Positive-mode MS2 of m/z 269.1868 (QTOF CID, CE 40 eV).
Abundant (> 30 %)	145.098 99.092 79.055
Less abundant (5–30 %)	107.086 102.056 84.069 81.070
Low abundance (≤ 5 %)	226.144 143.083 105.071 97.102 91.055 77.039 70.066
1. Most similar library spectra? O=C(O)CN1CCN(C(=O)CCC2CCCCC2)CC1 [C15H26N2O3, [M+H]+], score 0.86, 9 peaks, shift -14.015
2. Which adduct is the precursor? [M+H]+
3. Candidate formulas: C7H24N8OS (+0.5 ppm), C14H24N2O3 (+3.1 ppm), C9H25ClN6O (+6.3 ppm), C8H25N6O2P (+6.9 ppm), C14H24F4 (-7.0 ppm); 10 CHNOPSFCl formulas within 10 ppm
4. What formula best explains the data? C14H24N2O3
5. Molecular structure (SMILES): O=C(O)CN1CCN(C(=O)CCC2CCCC2)CC1
